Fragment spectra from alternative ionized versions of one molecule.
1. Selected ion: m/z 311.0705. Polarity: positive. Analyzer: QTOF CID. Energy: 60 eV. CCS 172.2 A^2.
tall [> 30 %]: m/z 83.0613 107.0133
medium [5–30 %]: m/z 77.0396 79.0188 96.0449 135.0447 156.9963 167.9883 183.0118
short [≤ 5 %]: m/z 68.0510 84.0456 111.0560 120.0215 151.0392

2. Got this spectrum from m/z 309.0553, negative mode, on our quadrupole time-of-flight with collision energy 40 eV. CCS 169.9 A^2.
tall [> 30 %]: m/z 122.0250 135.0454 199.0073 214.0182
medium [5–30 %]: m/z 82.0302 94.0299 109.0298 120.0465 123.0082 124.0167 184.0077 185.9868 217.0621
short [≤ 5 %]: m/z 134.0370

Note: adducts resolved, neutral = 310.0632 from 311.0705 as [M+H]+, 310.0626 from 309.0553 as [M-H]-.
formula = C13H14N2O5S
fragments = from the [M-H]- precursor, 214.0182 C8H8NO4S-, 199.0073 C8H7O4S-, 135.0454 C8H7O2-, 109.0298 C6H5O2-, 82.0302 C4H4NO-
smiles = n1coc(CNS(=O)(=O)c2ccc3c(c2)OCCO3)c1C
